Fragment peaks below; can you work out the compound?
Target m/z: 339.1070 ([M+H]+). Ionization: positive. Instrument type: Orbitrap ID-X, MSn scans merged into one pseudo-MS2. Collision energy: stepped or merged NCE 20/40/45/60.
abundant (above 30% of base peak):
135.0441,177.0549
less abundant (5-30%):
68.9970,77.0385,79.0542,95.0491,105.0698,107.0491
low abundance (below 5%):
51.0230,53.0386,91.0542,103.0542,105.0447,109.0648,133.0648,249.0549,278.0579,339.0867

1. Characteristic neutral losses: C6H10O5 (an anhydrohexose) to 177.0549
2. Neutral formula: C16H18O8
3. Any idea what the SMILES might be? Cc1cccc2oc(=O)cc(OC3OC(CO)C(O)C(O)C3O)c12
4. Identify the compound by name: Gerberinside
